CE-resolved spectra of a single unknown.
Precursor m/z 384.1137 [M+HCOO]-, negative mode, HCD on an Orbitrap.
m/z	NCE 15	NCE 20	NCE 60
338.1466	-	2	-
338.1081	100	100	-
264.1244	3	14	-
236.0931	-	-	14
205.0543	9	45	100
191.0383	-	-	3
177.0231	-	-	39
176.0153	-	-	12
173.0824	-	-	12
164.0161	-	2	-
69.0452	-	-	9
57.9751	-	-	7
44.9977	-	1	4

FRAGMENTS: 338.1081 C17H16N5OS-
FORMULA: C17H17N5OS
SMILES: CCn1c(SCC(=O)Nc2ccccc2)nnc1-c1cccnc1
